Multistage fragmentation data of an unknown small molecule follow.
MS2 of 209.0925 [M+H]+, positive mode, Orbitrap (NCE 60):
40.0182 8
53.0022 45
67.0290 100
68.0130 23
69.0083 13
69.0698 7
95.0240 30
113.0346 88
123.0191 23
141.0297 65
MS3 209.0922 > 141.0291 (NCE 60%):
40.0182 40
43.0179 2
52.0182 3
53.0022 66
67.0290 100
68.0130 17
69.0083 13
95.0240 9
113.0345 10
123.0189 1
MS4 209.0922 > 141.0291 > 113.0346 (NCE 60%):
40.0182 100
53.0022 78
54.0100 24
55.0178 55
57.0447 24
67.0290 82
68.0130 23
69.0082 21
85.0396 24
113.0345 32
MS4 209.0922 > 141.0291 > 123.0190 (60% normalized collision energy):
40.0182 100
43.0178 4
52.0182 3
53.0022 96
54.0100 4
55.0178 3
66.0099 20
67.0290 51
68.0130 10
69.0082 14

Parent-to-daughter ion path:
C10H13N2O3+ -(C5H8)-> C5H5N2O3+ -(CO)-> C4H5N2O2+
C10H13N2O3+ -(C5H8)-> C5H5N2O3+ -(H2O)-> C5H3N2O2+
formula	C10H12N2O3
smiles	O=C(O)c1ccc(OC2CCCC2)nn1
